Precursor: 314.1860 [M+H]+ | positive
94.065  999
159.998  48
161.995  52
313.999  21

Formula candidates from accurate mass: C18H23N3O2 (-1.0 ppm), C9H25FN7O2P (-1.3 ppm), C11H23N9S (-3.2 ppm); 13 CHNOPSFCl formulas within 5 ppm
Neutral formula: C18H23N3O2
Peak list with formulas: 94.065 C6H8N+
Instrument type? Orbitrap ID-X
Energy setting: NCE 15%
